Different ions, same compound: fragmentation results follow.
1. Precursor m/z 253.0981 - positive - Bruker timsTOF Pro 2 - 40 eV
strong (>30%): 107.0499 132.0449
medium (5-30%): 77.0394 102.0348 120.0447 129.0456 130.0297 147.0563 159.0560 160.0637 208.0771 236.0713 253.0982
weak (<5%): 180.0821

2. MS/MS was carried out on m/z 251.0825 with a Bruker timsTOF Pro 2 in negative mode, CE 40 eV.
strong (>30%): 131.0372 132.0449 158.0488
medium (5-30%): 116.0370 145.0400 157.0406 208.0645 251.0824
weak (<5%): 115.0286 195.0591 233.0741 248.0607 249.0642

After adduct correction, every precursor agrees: 252.0908 from 253.0981 as [M+H]+, 252.0898 from 251.0825 as [M-H]-.
formula	C15H12N2O2
fragments	from the [M-H]- precursor, 158.0488 C9H6N2O-, 157.0406 C9H5N2O-, 145.0400 C8H5N2O-, 116.0370 C7H4N2-
class	Organoheterocyclic compounds > Diazanaphthalenes
name	2-(4-hydroxybenzyl)quinazolin-4(3H)-one
smiles	O=c1[nH]c(Cc2ccc(O)cc2)nc2ccccc12
